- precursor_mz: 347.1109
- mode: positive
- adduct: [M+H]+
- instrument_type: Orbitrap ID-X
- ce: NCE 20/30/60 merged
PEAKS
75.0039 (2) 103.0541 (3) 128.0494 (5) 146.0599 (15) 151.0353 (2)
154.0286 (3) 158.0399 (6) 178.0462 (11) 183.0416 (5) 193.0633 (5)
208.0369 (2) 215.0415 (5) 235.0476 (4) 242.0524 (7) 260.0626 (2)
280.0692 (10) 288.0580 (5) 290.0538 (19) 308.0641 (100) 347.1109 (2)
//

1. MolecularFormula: C17H13F3N4O
2. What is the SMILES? C=CCNC(=O)c1cnn2c(C(F)(F)F)cc(-c3ccccc3)nc12
